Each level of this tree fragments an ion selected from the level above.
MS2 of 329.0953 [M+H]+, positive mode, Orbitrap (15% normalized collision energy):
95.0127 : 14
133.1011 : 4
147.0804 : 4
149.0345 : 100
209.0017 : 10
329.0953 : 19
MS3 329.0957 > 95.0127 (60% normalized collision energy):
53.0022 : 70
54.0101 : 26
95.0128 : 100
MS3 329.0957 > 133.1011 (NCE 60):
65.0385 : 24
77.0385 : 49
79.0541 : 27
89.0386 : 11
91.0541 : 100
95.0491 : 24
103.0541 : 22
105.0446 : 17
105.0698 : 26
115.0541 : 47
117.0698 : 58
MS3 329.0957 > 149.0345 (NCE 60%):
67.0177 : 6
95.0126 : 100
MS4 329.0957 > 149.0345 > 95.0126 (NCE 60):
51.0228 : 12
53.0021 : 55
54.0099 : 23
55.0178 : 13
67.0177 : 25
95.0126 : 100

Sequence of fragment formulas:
C17H17N2O3S+ -(C7H4N2O3S)-> C10H13+
Best-fit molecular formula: C17H16N2O3S
Give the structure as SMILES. Cc1cc(C)c(C(=O)CSc2nnc(-c3ccco3)o2)c(C)c1
